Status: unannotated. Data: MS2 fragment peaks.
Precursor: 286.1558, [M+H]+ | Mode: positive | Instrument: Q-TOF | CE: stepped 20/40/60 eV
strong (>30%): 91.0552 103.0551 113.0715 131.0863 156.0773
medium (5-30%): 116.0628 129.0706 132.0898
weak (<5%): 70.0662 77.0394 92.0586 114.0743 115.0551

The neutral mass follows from [M+H]+ as 286.1558 - 1.0073 = 285.1485 Da.
Within 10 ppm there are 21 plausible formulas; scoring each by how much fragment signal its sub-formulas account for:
C13H20FN3O3 -1.2 ppm, 94%
C16H19N3O2 +2.8 ppm, 97%
C13H23N3O2S -9.0 ppm, 94%
Selected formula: C16H19N3O2 (error +2.8 ppm, RDBE 9).
Which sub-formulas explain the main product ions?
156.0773 C6H10N3O2+, loss of C10H10
131.0863 C10H11+, loss of C6H9N3O2
113.0715 C5H9N2O+, loss of C11H11NO
103.0551 C8H7+, loss of C8H13N3O2
91.0552 C7H7+, loss of C9H13N3O2
Cleaved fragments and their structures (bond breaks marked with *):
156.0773 *NC(=O)Nc1nc(C)c(C)o1
131.0863 *C1(c2ccccc2)CCC1
113.0715 *Nc1nc(C)c(C)o1
Hence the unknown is Cc1nc(NC(=O)NC2(c3ccccc3)CCC2)oc1C, corresponding to C16H19N3O2.
